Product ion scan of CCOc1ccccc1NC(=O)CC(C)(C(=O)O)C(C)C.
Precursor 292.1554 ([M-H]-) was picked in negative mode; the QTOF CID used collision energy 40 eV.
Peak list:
{107.0372, 58};{108.0451, 100};{111.0815, 9};{112.0170, 8};{134.0248, 9}
